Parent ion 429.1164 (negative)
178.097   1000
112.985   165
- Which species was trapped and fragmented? [M+Cl]-
- Formula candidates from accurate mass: C21H19F5N2 (+0.4 ppm), C18H23FN4O3S (-1.2 ppm), C20H27ClN2O2S (-3.0 ppm); 72 CHNOPSFCl formulas within 5 ppm
- What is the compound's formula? C18H23FN4O3S
- IHD? 9
- Present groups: sulfonamide, benzene ring, piperidine, pyrimidine, aryl fluoride
- In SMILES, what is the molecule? Cc1cc(S(=O)(=O)NCCOc2cc(N3CCCCC3)ncn2)ccc1F
- Instrument: Orbitrap ID-X
- Which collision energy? NCE 20
